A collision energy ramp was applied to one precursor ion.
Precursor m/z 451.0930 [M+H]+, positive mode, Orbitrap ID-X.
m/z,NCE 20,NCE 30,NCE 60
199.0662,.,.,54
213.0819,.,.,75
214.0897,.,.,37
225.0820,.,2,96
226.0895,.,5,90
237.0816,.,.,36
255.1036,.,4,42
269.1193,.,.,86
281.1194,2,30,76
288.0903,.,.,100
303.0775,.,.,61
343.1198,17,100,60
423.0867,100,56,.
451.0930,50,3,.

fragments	237.0816 C15H10FN2+, 225.0820 C14H10FN2+, 213.0819 C13H10FN2+, 199.0662 C12H8FN2+
formula	C17H16FN6O6P
class	Phenylpyridines
smiles	Cn1nnc(-c2ccc(-c3ccc(N4CC(COP(=O)(O)O)OC4=O)cc3F)cn2)n1
name	Tedizolid phosphate
